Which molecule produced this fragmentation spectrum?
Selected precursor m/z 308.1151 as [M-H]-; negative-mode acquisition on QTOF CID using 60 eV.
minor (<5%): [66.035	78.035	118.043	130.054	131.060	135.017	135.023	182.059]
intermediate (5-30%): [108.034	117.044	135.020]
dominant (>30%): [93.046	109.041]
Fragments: 135.020 C6H3N2O2-; 109.041 C5H5N2O-; 93.046 C5H5N2-
Formula: C16H15N5O2
Smiles: CCc1c(C(=O)Nc2cccnc2O)cnn1-c1ccccn1
